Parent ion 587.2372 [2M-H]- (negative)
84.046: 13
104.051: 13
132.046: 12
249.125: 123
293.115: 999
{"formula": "C14H18N2O5", "smiles": "C1(NC(=O)NCc2ccc(C(=O)O)cc2)COCC1OC", "instrument": "Bruker timsTOF Pro 2", "collision_energy": "stepped 20/40/60 eV", "ccs": "237.3"}
